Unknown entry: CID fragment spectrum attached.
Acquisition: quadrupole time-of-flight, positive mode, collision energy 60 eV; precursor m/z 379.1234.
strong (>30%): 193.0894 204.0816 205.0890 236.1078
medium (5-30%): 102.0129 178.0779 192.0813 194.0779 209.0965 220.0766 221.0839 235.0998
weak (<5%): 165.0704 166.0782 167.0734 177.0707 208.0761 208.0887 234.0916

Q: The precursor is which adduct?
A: [M+H]+
Q: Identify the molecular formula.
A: C20H18N4O2S
Q: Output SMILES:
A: C(=O)(CCc1c(-c2ccc(OC)cc2)[nH]c2ccccc12)Nc1nncs1
